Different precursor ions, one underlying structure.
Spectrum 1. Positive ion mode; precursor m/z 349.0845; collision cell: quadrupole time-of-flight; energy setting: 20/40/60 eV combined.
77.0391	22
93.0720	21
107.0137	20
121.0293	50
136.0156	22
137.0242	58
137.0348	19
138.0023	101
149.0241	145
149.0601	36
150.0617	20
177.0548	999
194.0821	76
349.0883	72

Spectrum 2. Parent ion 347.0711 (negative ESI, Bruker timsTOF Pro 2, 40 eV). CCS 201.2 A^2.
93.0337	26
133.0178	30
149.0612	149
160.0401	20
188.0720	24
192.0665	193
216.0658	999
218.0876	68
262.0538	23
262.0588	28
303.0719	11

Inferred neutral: 348.0772 from 349.0845 as [M+H]+, 348.0784 from 347.0711 as [M-H]-
Q: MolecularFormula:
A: C16H16N2O5S
Q: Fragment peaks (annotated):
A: from the [M+H]+ precursor, 194.0821 C10H12NO3+, 177.0548 C10H9O3+, 149.0241 C8H5O3+, 138.0023 C6H4NOS+, 137.0242 C7H5O3+
Q: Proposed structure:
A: O=C(NCCc1nc(C(=O)O)cs1)c1ccc2c(c1)OCCCO2
